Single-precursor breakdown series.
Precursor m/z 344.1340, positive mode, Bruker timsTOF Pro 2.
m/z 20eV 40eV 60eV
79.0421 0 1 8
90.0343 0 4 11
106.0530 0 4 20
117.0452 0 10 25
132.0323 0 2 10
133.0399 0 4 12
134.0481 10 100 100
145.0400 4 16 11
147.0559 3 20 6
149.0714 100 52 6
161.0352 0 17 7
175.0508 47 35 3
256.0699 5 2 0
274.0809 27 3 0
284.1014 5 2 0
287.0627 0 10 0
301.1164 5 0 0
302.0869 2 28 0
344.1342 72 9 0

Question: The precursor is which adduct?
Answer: [M+H]+
Question: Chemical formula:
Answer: C14H16F3N5O2
Question: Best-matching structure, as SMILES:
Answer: COc1ccc(C(=O)N(CC(F)(F)F)C(C)C)cc1-n1cnnn1
